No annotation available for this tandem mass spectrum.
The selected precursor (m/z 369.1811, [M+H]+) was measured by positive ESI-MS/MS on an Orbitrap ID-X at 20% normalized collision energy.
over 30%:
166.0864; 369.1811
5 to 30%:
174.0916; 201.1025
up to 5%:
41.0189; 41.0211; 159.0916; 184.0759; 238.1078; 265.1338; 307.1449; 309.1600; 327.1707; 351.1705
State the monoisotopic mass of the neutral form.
368.1736
Best-matching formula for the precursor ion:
C21H25N2O4+
For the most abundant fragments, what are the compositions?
265.1338 C17H17N2O+; 201.1025 C12H13N2O+; 174.0916 C11H12NO+; 166.0864 C9H12NO2+
State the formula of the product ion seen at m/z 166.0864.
C9H12NO2+
Single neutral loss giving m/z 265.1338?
C4H8O3
Assigned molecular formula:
C21H24N2O4
Hydrogen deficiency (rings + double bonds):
11
What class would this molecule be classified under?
Alkaloids and derivatives > Macroline alkaloids
From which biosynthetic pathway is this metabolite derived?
Alkaloids / Tryptophan alkaloids / Corynanthe type
Which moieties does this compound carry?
ester, alcohol, methoxy, tertiary amine, benzene ring, indole, piperidine
Compound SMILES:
CC=C1CN2C3Cc4c([nH]c5ccccc45)C2(O)CC1C3(CO)C(=O)OC
Compound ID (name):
19Z-16-epi-Voacarpine
